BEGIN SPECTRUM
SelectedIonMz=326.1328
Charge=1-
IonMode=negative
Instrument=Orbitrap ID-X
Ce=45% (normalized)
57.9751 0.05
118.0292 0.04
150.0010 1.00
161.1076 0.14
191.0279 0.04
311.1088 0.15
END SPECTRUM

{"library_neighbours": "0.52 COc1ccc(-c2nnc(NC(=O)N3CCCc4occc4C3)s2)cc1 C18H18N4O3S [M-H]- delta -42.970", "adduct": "[M-H]-", "formula": "C18H21N3OS", "smiles": "COc1ccc(NC(=S)N2CCN(c3ccccc3)CC2)cc1"}
